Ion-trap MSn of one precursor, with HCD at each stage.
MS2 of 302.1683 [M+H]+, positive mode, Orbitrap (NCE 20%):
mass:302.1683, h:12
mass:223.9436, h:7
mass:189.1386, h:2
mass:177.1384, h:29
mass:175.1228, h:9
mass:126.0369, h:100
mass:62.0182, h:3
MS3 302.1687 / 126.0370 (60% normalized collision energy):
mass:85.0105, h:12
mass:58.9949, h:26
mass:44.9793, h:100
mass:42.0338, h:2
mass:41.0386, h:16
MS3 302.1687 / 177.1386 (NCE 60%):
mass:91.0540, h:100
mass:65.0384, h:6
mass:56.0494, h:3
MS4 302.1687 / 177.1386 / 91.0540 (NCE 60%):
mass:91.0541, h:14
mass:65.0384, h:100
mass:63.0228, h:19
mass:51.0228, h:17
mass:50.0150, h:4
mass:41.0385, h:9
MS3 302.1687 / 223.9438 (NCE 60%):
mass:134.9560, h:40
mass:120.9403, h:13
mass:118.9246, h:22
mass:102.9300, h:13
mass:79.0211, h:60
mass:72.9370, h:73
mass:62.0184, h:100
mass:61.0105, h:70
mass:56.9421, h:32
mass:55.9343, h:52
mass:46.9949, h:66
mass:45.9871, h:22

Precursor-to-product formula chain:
C17H24N3S+, minus C11H16N2 gives C6H8NS+
C17H24N3S+, minus C6H7NS gives C11H17N2+, minus C4H10N2 gives C7H7+
Formula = C17H23N3S
Smiles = Cc1nc(C)c(CN2CCN(Cc3ccccc3)CC2)s1
